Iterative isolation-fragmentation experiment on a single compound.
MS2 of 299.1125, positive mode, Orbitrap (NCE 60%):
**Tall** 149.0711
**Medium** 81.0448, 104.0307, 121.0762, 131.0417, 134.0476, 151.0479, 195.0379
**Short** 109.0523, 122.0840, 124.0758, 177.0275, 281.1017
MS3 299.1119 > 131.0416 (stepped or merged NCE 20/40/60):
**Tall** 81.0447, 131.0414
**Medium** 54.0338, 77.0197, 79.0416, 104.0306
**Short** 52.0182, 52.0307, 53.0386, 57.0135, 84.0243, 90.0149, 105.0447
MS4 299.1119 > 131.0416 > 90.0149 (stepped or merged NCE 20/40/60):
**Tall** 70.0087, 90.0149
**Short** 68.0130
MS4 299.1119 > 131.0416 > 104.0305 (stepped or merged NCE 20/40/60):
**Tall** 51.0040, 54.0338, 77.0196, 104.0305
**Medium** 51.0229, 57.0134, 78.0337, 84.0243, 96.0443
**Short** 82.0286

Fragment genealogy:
C13H14F3N4O+ -(C8H9FN2O)-> C5H5F2N2+ -(C2H3N)-> C3H2F2N+
C13H14F3N4O+ -(C8H9FN2O)-> C5H5F2N2+ -(CHN)-> C4H4F2N+
Ionized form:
[M+H]+
Molecular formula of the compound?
C13H13F3N4O
Tentative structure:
CCc1ccncc1NC(=O)c1ccn(CC(F)(F)F)n1
